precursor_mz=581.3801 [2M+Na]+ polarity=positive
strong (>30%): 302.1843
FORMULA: C15H25N3O2
FRAGMENTS: 302.1843 C15H25N3NaO2+
INSTRUMENT: Bruker timsTOF Pro 2
COLLISION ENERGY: 20 eV
CCS: 247.2
